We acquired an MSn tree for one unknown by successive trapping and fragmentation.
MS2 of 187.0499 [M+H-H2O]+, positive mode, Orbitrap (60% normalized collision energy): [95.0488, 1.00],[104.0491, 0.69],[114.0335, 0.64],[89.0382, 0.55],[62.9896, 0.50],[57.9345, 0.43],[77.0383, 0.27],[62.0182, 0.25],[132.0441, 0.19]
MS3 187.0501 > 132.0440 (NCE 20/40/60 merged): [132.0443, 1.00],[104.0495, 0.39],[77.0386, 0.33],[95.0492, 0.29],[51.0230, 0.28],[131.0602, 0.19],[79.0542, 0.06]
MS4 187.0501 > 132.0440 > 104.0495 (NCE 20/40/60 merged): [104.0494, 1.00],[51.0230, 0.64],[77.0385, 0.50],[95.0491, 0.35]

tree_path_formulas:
C10H7N2O2+ -(C2HNO)-> C8H6NO+ -(CO)-> C7H6N+
Question: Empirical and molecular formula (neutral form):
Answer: C10H8N2O3
Question: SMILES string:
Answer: C1(=O)NN=C(C(=O)O)C1c1ccccc1
Question: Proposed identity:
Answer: 5-oxo-4-phenyl-4,5-dihydro-1H-pyrazole-3-carboxylic acid
